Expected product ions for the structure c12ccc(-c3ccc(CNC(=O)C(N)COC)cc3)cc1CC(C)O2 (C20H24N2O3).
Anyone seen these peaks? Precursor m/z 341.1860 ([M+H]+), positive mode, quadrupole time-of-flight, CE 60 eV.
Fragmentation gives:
30-100%	152.063, 165.071, 167.086, 195.081, 223.112
5-30%	91.054, 154.077, 179.085, 180.093, 181.065, 207.081, 208.088
Ion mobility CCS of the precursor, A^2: 197.8
